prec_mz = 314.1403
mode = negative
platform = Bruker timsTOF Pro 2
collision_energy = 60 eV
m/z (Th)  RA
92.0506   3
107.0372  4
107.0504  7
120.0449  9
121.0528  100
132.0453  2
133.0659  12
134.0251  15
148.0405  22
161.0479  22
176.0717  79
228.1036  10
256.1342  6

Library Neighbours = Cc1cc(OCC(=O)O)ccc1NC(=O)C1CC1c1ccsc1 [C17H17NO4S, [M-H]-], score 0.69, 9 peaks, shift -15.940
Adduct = [M-H]-
Neutral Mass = 315.1471
Formula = C18H21NO4
Precursor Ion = C18H20NO4-
Fragments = 176.0717 C10H10NO2-, 161.0479 C9H7NO2-, 148.0405 C8H6NO2-
Rdbe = 9
Groups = carboxylic acid; amide; benzene ring
Smiles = Cc1cc(OCC(=O)O)ccc1NC(=O)C1CC2C=CC1CC2
